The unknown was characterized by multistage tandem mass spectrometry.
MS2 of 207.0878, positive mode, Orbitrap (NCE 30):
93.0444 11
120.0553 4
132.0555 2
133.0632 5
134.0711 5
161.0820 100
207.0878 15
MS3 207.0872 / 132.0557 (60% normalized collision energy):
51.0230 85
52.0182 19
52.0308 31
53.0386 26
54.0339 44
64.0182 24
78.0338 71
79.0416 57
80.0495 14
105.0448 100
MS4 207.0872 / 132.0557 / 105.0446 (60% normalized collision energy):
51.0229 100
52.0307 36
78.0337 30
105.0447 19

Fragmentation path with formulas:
C9H11N4O2+, minus C2H5NO2 gives C7H6N3+, minus CHN gives C6H5N2+
Q: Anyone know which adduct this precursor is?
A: [M+H]+
Q: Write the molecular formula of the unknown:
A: C9H10N4O2
Q: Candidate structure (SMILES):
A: Cn1cc(-c2ccn(CC(=O)O)n2)cn1
